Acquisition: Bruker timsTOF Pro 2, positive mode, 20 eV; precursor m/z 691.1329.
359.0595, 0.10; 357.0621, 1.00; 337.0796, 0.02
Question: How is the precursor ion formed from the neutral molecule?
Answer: [2M+Na]+
Question: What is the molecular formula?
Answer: C16H15ClN2O4
